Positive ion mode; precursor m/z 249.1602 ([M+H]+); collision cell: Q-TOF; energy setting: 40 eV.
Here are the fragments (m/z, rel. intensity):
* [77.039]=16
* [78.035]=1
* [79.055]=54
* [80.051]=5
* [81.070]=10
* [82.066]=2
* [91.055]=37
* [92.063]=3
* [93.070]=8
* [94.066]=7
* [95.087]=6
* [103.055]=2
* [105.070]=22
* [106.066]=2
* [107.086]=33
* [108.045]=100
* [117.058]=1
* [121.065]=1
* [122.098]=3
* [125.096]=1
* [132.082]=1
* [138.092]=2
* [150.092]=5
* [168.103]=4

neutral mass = 248.1525
precursor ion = C14H21N2O2+
formula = C14H20N2O2
groups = amide; alcohol; piperidine
smiles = Cn1cccc1C(=O)N1CC2CCC1C(CO)C2
